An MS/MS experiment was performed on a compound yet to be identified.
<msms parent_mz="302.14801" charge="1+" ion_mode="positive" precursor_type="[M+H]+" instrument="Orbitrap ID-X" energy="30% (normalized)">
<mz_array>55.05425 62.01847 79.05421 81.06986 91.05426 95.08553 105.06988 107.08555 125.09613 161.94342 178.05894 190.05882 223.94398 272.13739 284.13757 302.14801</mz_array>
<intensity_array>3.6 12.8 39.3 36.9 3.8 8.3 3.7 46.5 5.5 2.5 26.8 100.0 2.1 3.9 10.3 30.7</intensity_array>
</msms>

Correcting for [M+H]+, the parent compound comes out at 302.14801 - 1.0073 = 301.1407 Da.
15 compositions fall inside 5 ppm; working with C14H18F3N3O (+1.8 ppm; RDBE 6).
Fragments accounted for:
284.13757 C14H17F3N3+, loss of water (H2O)
190.05882 C7H7F3N3+, loss of C7H12O
178.05894 C6H7F3N3+, loss of C8H12O
107.08555 C8H11+, loss of C6H8F3N3O
95.08553 C7H11+, loss of C7H8F3N3O
81.06986 C6H9+, loss of C8H10F3N3O
79.05421 C6H7+, loss of C8H12F3N3O
Match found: C14H18F3N3O / Cc1cc(C(F)(F)F)nc(N2CCCC23CCOCC3)n1
Exact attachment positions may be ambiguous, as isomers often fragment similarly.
